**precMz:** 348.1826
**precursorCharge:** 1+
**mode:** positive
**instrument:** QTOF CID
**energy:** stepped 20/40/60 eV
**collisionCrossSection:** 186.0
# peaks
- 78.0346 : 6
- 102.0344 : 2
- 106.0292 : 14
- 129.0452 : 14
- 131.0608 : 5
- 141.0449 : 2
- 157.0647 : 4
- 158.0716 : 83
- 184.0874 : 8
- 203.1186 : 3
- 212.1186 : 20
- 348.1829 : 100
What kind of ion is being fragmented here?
[M+H]+
Possible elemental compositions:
C14H26ClF4N3 (+0.5 ppm), C20H21N5O (+2.1 ppm), C9H24ClF2N9O (-2.1 ppm), C19H26ClN3O (-3.2 ppm), C17H31ClNO2P (-8.0 ppm); 40 CHNOPSFCl formulas within 10 ppm
Molecular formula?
C20H21N5O
Annotate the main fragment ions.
212.1186 C13H14N3+, 184.0874 C11H10N3+, 158.0716 C9H8N3+, 129.0452 C8H5N2+, 106.0292 C6H4NO+
Tentative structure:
CN(C(=O)c1cccnc1)C1CCN(c2ncnc3ccccc23)CC1
